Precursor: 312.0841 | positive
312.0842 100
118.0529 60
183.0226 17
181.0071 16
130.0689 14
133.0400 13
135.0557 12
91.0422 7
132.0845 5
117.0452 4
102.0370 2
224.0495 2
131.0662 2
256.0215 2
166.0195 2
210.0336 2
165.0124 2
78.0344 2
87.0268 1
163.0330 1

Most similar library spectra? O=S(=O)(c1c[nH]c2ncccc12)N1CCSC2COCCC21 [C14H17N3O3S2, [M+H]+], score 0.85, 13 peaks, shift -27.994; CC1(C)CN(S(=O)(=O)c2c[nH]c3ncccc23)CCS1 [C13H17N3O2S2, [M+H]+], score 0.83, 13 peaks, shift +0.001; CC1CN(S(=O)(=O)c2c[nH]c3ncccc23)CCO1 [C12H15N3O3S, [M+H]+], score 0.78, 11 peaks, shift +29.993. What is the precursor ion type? [M+H]+. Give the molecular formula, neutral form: C13H17N3O2S2. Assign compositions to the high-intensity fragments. 183.0226 C7H7N2O2S+, 181.0071 C7H5N2O2S+, 118.0529 C7H6N2+. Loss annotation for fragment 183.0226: C6H11NS. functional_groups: sulfonamide, thioether, pyridine. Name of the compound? 2,3-dimethyl-4-{1H-pyrrolo[2,3-b]pyridine-3-sulfonyl}thiomorpholine. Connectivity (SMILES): CC1C(C)SCCN1S(=O)(=O)c1c[nH]c2ncccc12. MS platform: Bruker timsTOF Pro 2. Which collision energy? stepped 20/40/60 eV. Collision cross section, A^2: 174.0.
